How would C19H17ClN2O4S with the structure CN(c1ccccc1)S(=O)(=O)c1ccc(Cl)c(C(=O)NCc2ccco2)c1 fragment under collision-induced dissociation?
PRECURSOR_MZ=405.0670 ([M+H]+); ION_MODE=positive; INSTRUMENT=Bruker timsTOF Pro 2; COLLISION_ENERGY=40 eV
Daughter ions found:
Mz = 81.0336 | RelativeIntensity = 100; Mz = 137.9873 | RelativeIntensity = 7; Mz = 138.9948 | RelativeIntensity = 14; Mz = 153.9816 | RelativeIntensity = 2; Mz = 154.9898 | RelativeIntensity = 7; Mz = 202.9571 | RelativeIntensity = 28; Mz = 218.0369 | RelativeIntensity = 7; Mz = 308.0143 | RelativeIntensity = 30
CCS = 185.0
